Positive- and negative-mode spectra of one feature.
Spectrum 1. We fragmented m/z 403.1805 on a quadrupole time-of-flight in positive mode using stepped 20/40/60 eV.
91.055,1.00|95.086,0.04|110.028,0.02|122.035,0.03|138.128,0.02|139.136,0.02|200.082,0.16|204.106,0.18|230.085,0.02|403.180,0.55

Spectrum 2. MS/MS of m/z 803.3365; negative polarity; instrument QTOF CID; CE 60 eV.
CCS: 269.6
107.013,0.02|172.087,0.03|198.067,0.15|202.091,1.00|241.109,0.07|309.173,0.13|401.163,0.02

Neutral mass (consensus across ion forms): 402.1732 from 403.1805 as [M+H]+, 402.1719 from 803.3365 as [2M-H]-
1. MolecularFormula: C20H26N4O3S
2. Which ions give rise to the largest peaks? from the [M+H]+ precursor, 204.106 C9H18NO2S+; 200.082 C11H10N3O+; 95.086 C7H11+; 91.055 C7H7+
3. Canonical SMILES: O=C(Nc1cnn(Cc2ccccc2)c1)N1CCS(=O)(=O)C2(CCCCC2)C1
